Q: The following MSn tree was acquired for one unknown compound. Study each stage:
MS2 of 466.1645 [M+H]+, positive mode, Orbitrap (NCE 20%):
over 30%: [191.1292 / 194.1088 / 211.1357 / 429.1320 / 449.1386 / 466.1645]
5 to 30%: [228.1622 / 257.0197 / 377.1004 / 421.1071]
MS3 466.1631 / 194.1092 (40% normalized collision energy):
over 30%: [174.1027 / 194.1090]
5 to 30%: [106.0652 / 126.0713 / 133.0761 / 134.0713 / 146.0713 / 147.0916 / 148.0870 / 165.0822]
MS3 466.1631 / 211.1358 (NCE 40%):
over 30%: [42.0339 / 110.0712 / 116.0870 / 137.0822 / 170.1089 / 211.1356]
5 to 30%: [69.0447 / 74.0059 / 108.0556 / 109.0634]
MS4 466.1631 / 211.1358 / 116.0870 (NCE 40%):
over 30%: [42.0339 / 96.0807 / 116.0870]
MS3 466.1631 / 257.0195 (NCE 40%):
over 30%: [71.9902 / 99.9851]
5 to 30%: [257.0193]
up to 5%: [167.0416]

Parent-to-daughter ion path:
C20H23F3N7OS+, minus C10H10F2N4OS gives C10H13FN3+
C20H23F3N7OS+, minus C10H7F2N3OS gives C10H16FN4+, minus C4H5N3 gives C6H11FN+
1. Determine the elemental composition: C20H22F3N7OS
2. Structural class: Thiazoles
3. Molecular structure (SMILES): Cn1ncc(NC(=O)c2nc(-c3c(F)cccc3F)sc2N)c1N1CCC(N)C(F)CC1
